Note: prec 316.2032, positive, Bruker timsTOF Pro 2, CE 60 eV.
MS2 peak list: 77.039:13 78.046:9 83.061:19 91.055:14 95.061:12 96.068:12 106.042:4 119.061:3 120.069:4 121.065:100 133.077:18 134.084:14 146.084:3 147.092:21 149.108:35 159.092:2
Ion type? [M+H]+. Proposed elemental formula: C18H25N3O2. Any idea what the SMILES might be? COc1ccc(CNC(c2nccn2C)C2CCOCC2)cc1.
